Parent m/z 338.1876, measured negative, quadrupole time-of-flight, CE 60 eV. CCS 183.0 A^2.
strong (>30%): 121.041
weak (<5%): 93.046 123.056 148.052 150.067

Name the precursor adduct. [M-H]-
Formula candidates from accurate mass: C20H25N3O2 (+0.6 ppm), C13H30FN5S2 (+6.5 ppm), C12H26FN5O5 (+9.1 ppm), C17H29N3O2S (-9.4 ppm); 28 CHNOPSFCl formulas within 10 ppm
Neutral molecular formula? C20H25N3O2
Substance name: 6-{3-[4-(2-methylpropyl)phenyl]propanoyl}-3H,4H,5H,6H,7H,8H-pyrido[4,3-d]pyrimidin-4-one
Any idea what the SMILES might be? CC(C)Cc1ccc(CCC(=O)N2CCc3nc[nH]c(=O)c3C2)cc1
